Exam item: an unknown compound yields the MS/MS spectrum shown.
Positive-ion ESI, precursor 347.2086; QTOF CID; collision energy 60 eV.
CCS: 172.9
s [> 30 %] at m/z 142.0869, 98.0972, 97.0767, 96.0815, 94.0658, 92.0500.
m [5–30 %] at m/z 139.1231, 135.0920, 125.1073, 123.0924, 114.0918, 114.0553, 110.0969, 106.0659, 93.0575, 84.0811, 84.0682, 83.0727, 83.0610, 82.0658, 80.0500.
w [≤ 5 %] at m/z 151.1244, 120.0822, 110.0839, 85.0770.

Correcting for [M+H]+, the parent compound comes out at 347.2086 - 1.0073 = 346.2013 Da.
Formula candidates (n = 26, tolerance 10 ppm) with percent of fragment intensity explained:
C11H26N10OS +0.4 ppm, 100%
C15H27FN4O4 -0.9 ppm, 100%
C18H26N4O3 +2.4 ppm, 100%
Tied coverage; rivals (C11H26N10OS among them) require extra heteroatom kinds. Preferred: C18H26N4O3, +2.4 ppm, RDBE 8.
Fragments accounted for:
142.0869 C7H12NO2+, loss of C11H15N3O
125.1073 C7H13N2+, loss of C11H14N2O3
98.0972 C6H12N+, loss of C12H15N3O3
97.0767 C5H9N2+, loss of C13H18N2O3
96.0815 C6H10N+, loss of C12H17N3O3
94.0658 C6H8N+, loss of C12H19N3O3
92.0500 C6H6N+, loss of C12H21N3O3
The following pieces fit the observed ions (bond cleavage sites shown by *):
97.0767 *CN1CCN(*)CC1
94.0658 *Cc1cccnc1
92.0500 *Cc1cccnc1
Match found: C18H26N4O3 / N1(C2CCCCN(CC(=O)O)C2=O)CCN(Cc2cccnc2)CC1
